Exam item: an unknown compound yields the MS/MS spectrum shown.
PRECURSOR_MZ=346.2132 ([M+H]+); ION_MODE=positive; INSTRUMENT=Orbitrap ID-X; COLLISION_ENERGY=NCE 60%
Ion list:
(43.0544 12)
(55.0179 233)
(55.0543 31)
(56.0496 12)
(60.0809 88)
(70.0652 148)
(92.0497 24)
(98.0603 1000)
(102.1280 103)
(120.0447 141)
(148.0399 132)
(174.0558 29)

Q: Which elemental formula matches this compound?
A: C19H27N3O3
Q: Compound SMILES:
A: CCCN(C(=O)c1ccccc1NC(=O)C1CCCC(=O)N1)C(C)C
